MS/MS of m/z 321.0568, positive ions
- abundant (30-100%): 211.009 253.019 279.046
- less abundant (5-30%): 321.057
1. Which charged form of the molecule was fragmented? [M+H]+
2. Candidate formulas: C14H13ClN4OS (-1.1 ppm), C9H10F2N6O3S (-2.5 ppm), C11H8N6O6 (-3.2 ppm), C17H11F3OS (+3.9 ppm); 47 CHNOPSFCl formulas within 5 ppm
3. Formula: C14H13ClN4OS
4. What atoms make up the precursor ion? C14H14ClN4OS+
5. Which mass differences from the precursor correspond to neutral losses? C2H2O (ketene) to 279.046
6. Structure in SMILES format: c1(Cl)cccc2sc(N(CCn3cccn3)C(C)=O)nc12
7. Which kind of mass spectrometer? Orbitrap ID-X
8. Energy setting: NCE 20
